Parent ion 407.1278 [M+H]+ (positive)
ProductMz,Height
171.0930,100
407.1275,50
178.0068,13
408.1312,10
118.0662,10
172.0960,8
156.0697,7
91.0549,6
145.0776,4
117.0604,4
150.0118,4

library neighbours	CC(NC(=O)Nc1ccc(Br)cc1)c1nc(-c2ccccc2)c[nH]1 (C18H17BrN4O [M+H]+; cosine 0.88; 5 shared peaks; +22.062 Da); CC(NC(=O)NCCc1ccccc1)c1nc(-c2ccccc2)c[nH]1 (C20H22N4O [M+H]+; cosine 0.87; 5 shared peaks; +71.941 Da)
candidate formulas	C15H29F2O4PS2 (-1.9 ppm), C22H19ClN4O2 (+2.1 ppm), C24H19FO5 (-2.8 ppm), C14H24Cl2N8S (-4.1 ppm); 188 CHNOPSFCl formulas within 10 ppm
formula	C22H19ClN4O2
precursor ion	C22H20ClN4O2+
fragments	178.0068 C9H5ClNO+, 150.0118 C8H5ClN+
smiles	Cc1onc(-c2ccccc2Cl)c1C(=O)NC(C)c1nccn1-c1ccccc1
instrument	Bruker timsTOF Pro 2
collision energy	20/40/60 eV combined
ccs	191.5
